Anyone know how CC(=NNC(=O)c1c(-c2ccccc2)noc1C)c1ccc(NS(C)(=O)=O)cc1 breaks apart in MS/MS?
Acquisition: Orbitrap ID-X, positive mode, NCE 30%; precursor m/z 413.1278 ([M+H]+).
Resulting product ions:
strong (>30%): 132.068 [C8H8N2+] 144.044 [C9H6NO+] 196.043 [C9H10NO2S+] 211.054 [C9H11N2O2S+]
medium (5-30%): 160.076 [C10H10NO+] 176.082 [C9H10N3O+] 186.055 [C11H8NO2+] 218.093 371.118 [C18H19N4O3S+] 413.128 [C20H21N4O4S+]
weak (<5%): 118.065 [C8H8N+] 334.143 [C19H18N4O2+]
